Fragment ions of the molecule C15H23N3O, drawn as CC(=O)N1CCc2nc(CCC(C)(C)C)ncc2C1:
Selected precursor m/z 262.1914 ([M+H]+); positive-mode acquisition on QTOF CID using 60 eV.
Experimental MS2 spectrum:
BIG PEAKS, > 30 % | 67.0420 [C4H5N+] 80.0496 [C5H6N+] 82.0652 [C5H8N+]
MID-SIZE PEAKS, 5–30 % | 109.0761 132.0682 [C8H8N2+] 133.0762 [C8H9N2+] 134.0825 [C8H10N2+] 145.0766 [C9H9N2+]
